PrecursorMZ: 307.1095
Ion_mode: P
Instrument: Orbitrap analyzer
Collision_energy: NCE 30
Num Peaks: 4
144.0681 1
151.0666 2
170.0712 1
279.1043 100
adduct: [M+H]+
formula: C16H11FN6
smiles: Nc1c(-c2nnnn2-c2ccc(F)cc2)cnc2ccccc12
